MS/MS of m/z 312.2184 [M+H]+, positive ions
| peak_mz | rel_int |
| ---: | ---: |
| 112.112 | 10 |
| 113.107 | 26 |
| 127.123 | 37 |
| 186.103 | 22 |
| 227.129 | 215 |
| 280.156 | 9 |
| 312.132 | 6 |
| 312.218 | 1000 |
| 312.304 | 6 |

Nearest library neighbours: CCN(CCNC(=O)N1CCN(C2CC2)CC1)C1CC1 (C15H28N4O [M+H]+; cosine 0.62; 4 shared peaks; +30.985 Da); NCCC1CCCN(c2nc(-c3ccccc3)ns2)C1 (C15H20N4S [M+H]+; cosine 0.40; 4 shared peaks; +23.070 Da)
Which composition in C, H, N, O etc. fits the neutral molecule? C18H25N5
Key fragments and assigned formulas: 227.129 C13H15N4+; 127.123 C7H15N2+
Best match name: 6-methyl-3-(3-methylphenyl)-5-(4-propylpiperazin-1-yl)-1,2,4-triazine
Structure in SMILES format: CCCN1CCN(c2nc(-c3cccc(C)c3)nnc2C)CC1
Which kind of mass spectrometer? Orbitrap ID-X
Energy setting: NCE 20
